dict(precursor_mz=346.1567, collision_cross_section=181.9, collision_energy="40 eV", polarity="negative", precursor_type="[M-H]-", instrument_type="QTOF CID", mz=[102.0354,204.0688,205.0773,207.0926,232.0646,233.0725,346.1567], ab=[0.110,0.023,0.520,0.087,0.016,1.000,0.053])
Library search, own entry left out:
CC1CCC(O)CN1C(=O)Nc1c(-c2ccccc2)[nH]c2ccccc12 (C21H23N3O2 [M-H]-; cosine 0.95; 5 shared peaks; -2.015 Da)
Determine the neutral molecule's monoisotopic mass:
347.1634
From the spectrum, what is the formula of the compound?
C21H21N3O2
Identify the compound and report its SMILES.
O=C(Nc1c(-c2ccccc2)[nH]c2ccccc12)N1CC2C(CO)C2C1
